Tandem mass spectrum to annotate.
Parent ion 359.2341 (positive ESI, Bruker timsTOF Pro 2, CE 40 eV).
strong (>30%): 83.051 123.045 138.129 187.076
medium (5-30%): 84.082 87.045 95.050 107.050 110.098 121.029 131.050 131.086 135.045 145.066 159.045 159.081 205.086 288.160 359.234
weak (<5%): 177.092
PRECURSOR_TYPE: [M+H]+. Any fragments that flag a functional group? 84.082 = tetrahydropyridinium (piperidine type). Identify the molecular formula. C21H30N2O3. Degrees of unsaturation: 8. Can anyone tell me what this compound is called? N-[1-(cyclopropylmethyl)piperidin-4-yl]-2-[(oxolan-2-yl)methoxy]benzamide. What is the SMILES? O=C(NC1CCN(CC2CC2)CC1)c1ccccc1OCC1CCCO1.
